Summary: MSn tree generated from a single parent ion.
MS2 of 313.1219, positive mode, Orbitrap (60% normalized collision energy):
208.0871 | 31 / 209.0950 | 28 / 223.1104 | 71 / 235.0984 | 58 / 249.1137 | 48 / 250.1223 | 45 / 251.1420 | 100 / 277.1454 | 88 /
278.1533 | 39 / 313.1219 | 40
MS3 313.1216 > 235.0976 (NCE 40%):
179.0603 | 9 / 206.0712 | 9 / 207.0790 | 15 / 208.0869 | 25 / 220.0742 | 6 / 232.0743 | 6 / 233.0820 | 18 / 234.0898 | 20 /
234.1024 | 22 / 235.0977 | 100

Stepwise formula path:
C17H18ClN4+ -(C3H7Cl)-> C14H11N4+
Adduct	[M+H]+
Formula	C17H17ClN4
Smiles	c1cccc(-c2cnn3c(N4CCCC4)cc(C)nc23)c1Cl
